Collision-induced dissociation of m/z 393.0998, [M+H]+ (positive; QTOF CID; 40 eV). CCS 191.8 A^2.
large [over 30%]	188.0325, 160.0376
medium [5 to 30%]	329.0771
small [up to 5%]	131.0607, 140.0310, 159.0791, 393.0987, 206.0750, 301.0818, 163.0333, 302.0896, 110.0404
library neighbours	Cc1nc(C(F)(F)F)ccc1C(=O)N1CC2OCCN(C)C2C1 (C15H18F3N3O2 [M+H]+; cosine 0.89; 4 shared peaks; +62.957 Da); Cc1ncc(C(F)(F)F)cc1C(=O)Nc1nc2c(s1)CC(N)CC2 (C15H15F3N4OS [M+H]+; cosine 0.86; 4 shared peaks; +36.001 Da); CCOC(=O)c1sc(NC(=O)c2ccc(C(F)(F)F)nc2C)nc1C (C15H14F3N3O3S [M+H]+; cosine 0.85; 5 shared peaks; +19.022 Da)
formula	C18H15F3N4OS
smiles	CSc1cnn(-c2ccccc2)c1NC(=O)c1ccc(C(F)(F)F)nc1C
